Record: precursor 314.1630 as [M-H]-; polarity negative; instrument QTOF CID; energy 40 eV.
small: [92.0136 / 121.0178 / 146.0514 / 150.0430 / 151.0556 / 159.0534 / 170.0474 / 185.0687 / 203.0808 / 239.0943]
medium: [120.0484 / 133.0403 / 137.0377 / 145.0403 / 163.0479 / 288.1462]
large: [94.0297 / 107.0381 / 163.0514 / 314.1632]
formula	C16H21N5O2
rdbe	9
groups	amide, phenol, tertiary amine, pyridine, imidazole
smiles	Cn1ccnc1CN1CCCN(C(=O)c2cccnc2O)CC1
